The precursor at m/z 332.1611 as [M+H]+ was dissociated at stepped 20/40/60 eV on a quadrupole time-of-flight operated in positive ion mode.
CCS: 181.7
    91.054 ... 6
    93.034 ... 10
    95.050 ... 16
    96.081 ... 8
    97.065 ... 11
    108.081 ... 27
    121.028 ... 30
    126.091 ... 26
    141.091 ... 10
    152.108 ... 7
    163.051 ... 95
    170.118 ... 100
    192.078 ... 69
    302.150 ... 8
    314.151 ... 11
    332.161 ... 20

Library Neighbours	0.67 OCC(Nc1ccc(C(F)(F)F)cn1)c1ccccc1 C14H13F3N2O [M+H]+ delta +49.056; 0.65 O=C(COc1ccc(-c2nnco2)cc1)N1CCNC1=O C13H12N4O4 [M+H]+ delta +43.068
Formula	C17H21N3O4
Fragments	192.078 C9H10N3O2+, 170.118 C9H16NO2+, 163.051 C8H7N2O2+, 126.091 C7H12NO+, 108.081 C7H10N+
Groups	phenol; secondary amine; benzene ring
Smiles	Oc1cccc(-c2nnc(CNC3CCOC34CCOCC4)o2)c1
